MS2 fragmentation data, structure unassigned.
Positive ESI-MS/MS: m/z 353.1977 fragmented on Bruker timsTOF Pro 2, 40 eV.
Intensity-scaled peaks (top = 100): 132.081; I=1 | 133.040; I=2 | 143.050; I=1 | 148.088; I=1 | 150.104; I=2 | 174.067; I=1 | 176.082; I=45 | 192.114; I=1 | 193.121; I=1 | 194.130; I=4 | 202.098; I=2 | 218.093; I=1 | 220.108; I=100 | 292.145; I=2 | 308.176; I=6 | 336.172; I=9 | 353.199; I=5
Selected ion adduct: [M+H]+
What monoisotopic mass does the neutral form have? 352.1899
Parent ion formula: C20H25N4O2+
Major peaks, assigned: 336.172 C20H22N3O2+; 308.176 C19H22N3O+; 220.108 C11H14N3O2+; 194.130 C10H16N3O+; 176.082 C9H10N3O+
Chemical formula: C20H24N4O2
Unsaturation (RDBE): 11
functional_groups: amide, primary amine, aniline nitrogen, benzene ring, pyridine, morpholine
Putative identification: 2-amino-N-[2-methyl-6-(morpholin-4-yl)pyridin-3-yl]-2,3-dihydro-1H-indene-2-carboxamide
Which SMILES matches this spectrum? Cc1nc(N2CCOCC2)ccc1NC(=O)C1(N)Cc2ccccc2C1
